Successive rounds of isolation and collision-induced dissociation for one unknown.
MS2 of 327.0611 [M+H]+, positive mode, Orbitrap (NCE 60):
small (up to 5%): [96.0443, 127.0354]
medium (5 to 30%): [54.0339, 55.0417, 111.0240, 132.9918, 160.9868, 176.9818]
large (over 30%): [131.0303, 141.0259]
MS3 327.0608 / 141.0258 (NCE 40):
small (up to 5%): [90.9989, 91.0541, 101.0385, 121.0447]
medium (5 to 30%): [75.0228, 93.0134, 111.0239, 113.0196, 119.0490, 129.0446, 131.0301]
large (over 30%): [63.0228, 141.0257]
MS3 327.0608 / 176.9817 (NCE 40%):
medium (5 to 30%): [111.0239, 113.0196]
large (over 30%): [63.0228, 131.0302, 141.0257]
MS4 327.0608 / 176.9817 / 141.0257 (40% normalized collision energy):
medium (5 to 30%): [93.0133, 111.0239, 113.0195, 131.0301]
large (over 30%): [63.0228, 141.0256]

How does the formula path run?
C14H13F2N2O3S+, minus C8H10N2O gives C6H3F2O2S+
Formula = C14H12F2N2O3S
Smiles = O=S(=O)(c1cc(F)cc(F)c1)N1CC(Oc2ccncc2)C1
